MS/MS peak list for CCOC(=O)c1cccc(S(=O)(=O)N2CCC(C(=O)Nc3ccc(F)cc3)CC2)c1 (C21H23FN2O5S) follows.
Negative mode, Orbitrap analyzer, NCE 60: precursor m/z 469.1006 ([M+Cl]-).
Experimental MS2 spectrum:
strong (>30%): 228.0337 [C9H10NO4S-]
medium (5-30%): 79.9809 [H2NO2S-] 91.0424 [C6H5N-] 110.0408 [C6H5FN-] 121.0291 [C7H5O2-] 135.0322 156.0122 [C6H6NO2S-] 164.0715 213.0227 [C9H9O4S-]
